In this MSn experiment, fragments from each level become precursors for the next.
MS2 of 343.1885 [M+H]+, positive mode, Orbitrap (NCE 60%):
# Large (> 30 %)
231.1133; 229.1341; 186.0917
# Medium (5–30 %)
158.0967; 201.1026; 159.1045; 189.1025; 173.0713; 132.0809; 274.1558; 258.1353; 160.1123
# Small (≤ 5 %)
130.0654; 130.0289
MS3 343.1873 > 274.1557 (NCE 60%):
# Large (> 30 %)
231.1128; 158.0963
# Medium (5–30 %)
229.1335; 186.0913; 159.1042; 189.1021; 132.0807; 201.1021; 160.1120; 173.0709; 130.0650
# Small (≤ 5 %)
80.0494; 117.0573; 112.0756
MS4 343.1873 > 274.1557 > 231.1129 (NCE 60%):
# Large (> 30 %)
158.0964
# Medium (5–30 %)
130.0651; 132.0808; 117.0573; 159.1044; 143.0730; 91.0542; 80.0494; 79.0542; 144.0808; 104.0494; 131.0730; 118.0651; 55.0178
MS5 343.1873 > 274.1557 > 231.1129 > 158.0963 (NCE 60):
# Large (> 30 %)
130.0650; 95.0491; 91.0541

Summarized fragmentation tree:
C17H23N6O2+ -(C2H3N3)-> C15H20N3O2+ -(C2H5N)-> C13H15N2O2+ -(C2H3NO2)-> C11H12N+
From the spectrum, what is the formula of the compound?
C17H22N6O2
Q: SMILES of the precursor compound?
NC(=O)C1CCCN(c2ccc(C(=O)NCCn3cncn3)cc2)C1
